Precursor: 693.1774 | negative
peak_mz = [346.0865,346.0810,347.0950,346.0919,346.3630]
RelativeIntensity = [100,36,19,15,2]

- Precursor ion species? [2M-H]-
- Identify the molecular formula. C16H17N3O4S
- Which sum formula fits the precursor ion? C32H33N6O8S2-
- MS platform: Bruker timsTOF Pro 2
- Energy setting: 40 eV
